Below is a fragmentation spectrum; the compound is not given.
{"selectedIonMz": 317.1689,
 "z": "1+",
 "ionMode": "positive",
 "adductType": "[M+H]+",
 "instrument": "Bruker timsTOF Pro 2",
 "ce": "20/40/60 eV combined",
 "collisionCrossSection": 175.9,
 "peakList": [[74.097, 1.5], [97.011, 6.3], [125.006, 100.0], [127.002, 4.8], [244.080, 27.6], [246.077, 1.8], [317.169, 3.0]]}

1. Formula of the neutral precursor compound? C18H24N2OS
2. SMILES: CCN(CC)C(CNC(=O)c1sccc1C)c1ccccc1
